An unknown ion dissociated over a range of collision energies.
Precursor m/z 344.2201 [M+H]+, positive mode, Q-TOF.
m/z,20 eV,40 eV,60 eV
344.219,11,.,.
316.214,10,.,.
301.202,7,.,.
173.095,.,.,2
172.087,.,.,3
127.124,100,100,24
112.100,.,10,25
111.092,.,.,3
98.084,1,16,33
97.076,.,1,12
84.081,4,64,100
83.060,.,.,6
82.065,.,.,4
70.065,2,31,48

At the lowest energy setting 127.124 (C7H15N2+) is the base peak; at the highest, 84.081 (C5H10N+) is.
1. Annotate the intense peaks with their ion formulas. 127.124 C7H15N2+, 112.100 C6H12N2+, 98.084 C5H10N2+, 97.076 C5H9N2+, 84.081 C5H10N+, 70.065 C4H8N+
2. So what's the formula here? C17H25N7O
3. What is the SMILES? Cc1ccc(NC(=O)C(C)N2CCN(C)CC2)cc1-n1nnnc1C
